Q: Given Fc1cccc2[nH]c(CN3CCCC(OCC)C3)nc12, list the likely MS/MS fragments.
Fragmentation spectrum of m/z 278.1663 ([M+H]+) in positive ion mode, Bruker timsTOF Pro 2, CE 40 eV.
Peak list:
above 30% of base peak: 142.1236 [C8H16NO+] 98.0971 [C6H12N+]
5-30%: 96.0815 [C6H10N+] 70.0655 [C4H8N+] 99.0809 [C6H11O+] 149.0514 [C8H6FN2+] 84.0810 [C5H10N+]
below 5%: 114.0921 [C6H12NO+]
Collision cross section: 162.8
